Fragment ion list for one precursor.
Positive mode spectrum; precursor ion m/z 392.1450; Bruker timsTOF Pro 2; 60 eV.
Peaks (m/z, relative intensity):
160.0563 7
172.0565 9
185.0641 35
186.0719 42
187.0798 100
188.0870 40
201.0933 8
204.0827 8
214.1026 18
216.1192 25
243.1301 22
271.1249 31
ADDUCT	[M+H]+
FORMULA	C19H22FN3O3S
SMILES	CCS(=O)(=O)N1CC(CNC(=O)c2cc(C3CC3)nc3ccc(F)cc23)C1
